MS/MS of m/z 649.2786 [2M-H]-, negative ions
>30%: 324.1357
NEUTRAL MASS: 325.1426
FORMULA: C18H19N3O3
FRAGMENTS: 324.1357 C18H18N3O3-
INSTRUMENT: Bruker timsTOF Pro 2
COLLISION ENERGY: 20 eV
CCS: 250.1
